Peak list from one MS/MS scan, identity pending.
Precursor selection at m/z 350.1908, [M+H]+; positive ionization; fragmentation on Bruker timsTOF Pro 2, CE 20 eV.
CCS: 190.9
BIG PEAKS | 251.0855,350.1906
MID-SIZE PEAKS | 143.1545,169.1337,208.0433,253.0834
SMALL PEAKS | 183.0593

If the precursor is [M+H]+, then M = 350.1908 - 1.0073 = 349.1835 Da.
Only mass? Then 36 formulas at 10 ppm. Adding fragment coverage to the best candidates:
C18H27N3O2S +3.2 ppm, 96%
C10H23N9O5 +3.7 ppm, 96%
C13H28ClN7S +5.7 ppm, 92%
On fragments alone C18H27N3O2S and C10H23N9O5 are a draw. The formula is C18H27N3O2S (+3.2 ppm, RDBE 7).
Proposed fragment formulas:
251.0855 C12H15N2O2S+, loss of C6H13N
208.0433 C10H10NO2S+, loss of C8H18N2
169.1337 C9H17N2O+, loss of C9H11NOS
143.1545 C8H19N2+, loss of C10H9NO2S
Parts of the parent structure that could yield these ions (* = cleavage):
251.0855 *CCNC(=O)c1sc(NC(=O)C2CC2)cc1C
208.0433 *C(=O)c1sc(NC(=O)C2CC2)cc1C
169.1337 *C(=O)NCCN(C(C)C)C1CC1
143.1545 *NCCN(C(C)C)C1CC1
ID: Cc1cc(NC(=O)C2CC2)sc1C(=O)NCCN(C(C)C)C1CC1  FORMULA: C18H27N3O2S
